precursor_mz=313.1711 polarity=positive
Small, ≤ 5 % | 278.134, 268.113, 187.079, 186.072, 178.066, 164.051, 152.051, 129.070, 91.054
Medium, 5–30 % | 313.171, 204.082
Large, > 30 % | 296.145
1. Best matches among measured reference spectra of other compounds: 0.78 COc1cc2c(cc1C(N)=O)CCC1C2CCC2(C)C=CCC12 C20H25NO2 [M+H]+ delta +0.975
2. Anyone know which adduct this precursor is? [M+H]+
3. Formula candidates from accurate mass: C19H21FN2O (+0.1 ppm), C11H25FN4O3S (+2.2 ppm), C15H30Cl2O2 (+4.9 ppm), C11H28N4O2S2 (-4.9 ppm); 13 CHNOPSFCl formulas within 5 ppm
4. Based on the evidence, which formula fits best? C19H21FN2O
5. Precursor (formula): C19H22FN2O+
6. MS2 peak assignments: 296.145 C19H19FNO+, 204.082 C12H11FNO+, 152.051 C8H7FNO+
7. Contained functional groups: amide; aniline nitrogen; benzene ring; piperidine; aryl fluoride
8. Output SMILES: NC(=O)c1c(F)cccc1N1CCC(Cc2ccccc2)CC1
9. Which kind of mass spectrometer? Orbitrap ID-X
10. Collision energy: NCE 30%
